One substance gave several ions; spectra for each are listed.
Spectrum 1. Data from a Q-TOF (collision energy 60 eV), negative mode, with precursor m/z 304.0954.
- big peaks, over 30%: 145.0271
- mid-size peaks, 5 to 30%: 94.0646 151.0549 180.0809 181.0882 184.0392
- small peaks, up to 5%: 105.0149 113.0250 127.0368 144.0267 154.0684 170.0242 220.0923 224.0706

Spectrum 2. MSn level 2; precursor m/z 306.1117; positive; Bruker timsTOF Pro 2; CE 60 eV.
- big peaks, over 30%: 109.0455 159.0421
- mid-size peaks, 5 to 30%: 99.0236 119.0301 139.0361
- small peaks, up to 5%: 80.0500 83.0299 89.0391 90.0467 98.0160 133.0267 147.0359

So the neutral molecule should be 305.1027 from 304.0954 as [M-H]-; 305.1044 from 306.1117 as [M+H]+.
formula	C14H15F4NO2
fragments	from the [M-H]- precursor, 145.0271 C7H4F3-, 94.0646 C6H8N-
smiles	O=C(O)C1(CF)CCN(Cc2cccc(C(F)(F)F)c2)C1
name	3-(fluoromethyl)-1-{[3-(trifluoromethyl)phenyl]methyl}pyrrolidine-3-carboxylic acid
